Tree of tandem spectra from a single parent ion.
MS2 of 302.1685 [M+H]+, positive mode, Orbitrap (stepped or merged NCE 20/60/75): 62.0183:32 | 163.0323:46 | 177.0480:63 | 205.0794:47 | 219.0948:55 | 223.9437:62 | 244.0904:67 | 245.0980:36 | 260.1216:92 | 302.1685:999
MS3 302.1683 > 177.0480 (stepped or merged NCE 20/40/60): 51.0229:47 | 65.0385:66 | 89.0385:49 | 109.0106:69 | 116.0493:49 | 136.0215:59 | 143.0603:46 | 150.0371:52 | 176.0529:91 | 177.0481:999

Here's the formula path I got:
C17H24N3S+ -(C8H15N)-> C9H9N2S+
1. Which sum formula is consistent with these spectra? C17H23N3S
2. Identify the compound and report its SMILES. c12sc3nc(C)nc(N4CCCCC4)c3c1CCC(C)C2
